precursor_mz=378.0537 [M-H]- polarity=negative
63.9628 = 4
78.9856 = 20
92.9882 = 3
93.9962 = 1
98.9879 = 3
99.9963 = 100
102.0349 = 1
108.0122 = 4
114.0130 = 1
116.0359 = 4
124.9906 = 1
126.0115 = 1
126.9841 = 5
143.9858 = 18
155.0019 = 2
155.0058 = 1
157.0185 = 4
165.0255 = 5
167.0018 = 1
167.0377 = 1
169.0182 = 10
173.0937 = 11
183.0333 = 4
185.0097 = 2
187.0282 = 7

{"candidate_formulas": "C13H18ClN3O6S (+1.3 ppm), C15H17F3NO3PS (-2.4 ppm), C10H17Cl2F2N5O4 (-4.2 ppm); 159 CHNOPSFCl formulas within 10 ppm", "formula": "C13H18ClN3O6S", "smiles": "CS(=O)(=O)N(CC(=O)O)CC1CN(C(=O)c2cc(Cl)c[nH]2)CCO1", "instrument": "Bruker timsTOF Pro 2", "collision_energy": "60 eV", "ccs": "177.4"}
